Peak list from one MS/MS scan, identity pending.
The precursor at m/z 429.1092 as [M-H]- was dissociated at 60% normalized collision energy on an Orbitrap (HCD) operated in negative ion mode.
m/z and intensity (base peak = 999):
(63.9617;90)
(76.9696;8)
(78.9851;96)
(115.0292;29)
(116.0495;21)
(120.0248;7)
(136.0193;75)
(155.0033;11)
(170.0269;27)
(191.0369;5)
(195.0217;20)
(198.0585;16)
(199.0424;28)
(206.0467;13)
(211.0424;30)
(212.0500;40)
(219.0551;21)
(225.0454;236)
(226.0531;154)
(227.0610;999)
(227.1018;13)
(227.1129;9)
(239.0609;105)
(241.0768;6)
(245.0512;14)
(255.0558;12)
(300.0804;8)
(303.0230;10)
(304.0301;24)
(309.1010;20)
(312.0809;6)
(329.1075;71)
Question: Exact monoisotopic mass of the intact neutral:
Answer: 430.1163
Question: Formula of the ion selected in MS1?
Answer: C22H19F2N2O3S-
Question: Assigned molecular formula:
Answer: C22H20F2N2O3S
Question: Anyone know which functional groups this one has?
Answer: amide, aniline nitrogen, sulfonamide, benzene ring, aryl fluoride
Question: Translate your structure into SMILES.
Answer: Cc1ccccc1CN(c1ccc(C(=O)Nc2ccc(F)cc2F)cc1)S(C)(=O)=O
Question: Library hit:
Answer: N-(2,4-difluorophenyl)-4-[(2-methylbenzyl)(methylsulfonyl)amino]benzamide
